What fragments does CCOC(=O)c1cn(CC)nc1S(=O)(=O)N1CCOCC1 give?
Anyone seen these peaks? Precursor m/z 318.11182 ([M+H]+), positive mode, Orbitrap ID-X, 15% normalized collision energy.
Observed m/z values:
84.04432 [5%] [C4H6NO+] | 85.05217 [16%] [C4H7NO+] | 100.03924 [6%] | 155.02739 [87%] | 171.02254 [6%] [C6H7N2O2S+] | 173.03811 [11%] [C6H9N2O2S+] | 189.03304 [6%] [C6H9N2O3S+] | 208.10836 [3%] | 272.07049 [100%] [C10H14N3O4S+] | 290.08094 [4%] [C10H16N3O5S+] | 318.11131 [17%] [C12H20N3O5S+]
